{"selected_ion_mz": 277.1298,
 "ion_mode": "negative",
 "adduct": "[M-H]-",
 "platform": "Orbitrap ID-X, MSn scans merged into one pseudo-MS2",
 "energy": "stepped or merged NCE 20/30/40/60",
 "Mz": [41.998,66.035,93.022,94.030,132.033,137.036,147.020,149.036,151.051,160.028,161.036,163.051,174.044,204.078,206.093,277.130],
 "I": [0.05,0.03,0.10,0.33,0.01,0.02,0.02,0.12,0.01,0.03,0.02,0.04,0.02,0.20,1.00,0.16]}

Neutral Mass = 278.1379
Fragments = 206.093 C10H12N3O2-, 204.078 C10H10N3O2-, 94.030 C5H4NO-
Formula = C13H18N4O3
Rdbe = 7
Groups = amide; urea; pyridine; piperazine
Smiles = CCNC(=O)N1CCN(C(=O)c2cncc(O)c2)CC1
